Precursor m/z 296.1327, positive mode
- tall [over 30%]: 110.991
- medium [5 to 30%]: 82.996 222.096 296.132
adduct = [M+H]+
candidate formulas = C12H22FNO4S (+0.2 ppm), C15H21NO3S (+4.1 ppm), C11H21NO8 (-4.4 ppm), C12H19F2NO5 (+7.8 ppm); 21 CHNOPSFCl formulas within 10 ppm
formula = C15H21NO3S
fragments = 222.096 C12H16NOS+, 110.991 C5H3OS+, 82.996 C4H3S+
rdbe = 6
smiles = CCOC(=O)C1(C(C)C)CCN(C(=O)c2ccsc2)C1
name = ethyl 3-(propan-2-yl)-1-(thiophene-3-carbonyl)pyrrolidine-3-carboxylate
instrument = Bruker timsTOF Pro 2
collision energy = stepped 20/40/60 eV
